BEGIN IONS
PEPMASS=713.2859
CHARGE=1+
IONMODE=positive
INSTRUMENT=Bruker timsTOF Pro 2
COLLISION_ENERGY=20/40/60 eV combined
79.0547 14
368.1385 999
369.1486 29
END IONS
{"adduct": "[2M+Na]+", "formula": "C21H19N3O2", "rdbe": "14", "smiles": "Cc1nc(-c2ccccc2)ccc1C(=O)NC(C(N)=O)c1ccccc1"}
